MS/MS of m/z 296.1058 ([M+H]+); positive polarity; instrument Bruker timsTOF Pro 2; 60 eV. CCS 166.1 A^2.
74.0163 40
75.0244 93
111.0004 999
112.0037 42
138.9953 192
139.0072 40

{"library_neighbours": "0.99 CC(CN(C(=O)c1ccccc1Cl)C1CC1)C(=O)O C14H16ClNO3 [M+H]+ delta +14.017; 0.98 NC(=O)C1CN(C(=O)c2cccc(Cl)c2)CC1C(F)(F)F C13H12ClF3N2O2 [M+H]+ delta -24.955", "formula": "C15H18ClNO3", "fragments": "138.9953 C7H4ClO+, 111.0004 C6H4Cl+, 75.0244 C6H3+, 74.0163 C6H2+", "groups": "carboxylic acid; amide; benzene ring; piperidine; aryl chloride", "smiles": "O=C(O)CCC1CCCN(C(=O)c2cccc(Cl)c2)C1"}
